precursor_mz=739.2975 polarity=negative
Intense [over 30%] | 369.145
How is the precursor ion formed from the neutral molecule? [2M-H]-
Which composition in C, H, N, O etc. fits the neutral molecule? C20H22N2O5
Interpreted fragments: 369.145 C20H21N2O5-
MS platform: Bruker timsTOF Pro 2
Collision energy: 20 eV
CCS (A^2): 274.1
